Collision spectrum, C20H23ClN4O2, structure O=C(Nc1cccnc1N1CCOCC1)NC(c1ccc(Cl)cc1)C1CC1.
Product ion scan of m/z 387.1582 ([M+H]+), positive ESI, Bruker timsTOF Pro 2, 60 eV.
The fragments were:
89.039 4 C7H5+
93.045 7 C5H5N2+
115.055 35 C9H7+
120.056 17 C6H6N3+
125.016 78 C7H6Cl+
127.055 12 C10H7+
128.062 31 C10H8+
129.070 86 C10H9+
130.078 100 C10H10+
134.072 12 C7H8N3+
135.079 4
136.051 4 C6H6N3O+
136.088 13 C7H10N3+
162.067 11 C8H8N3O+
165.047 8 C10H10Cl+
180.114 4 C9H14N3O+
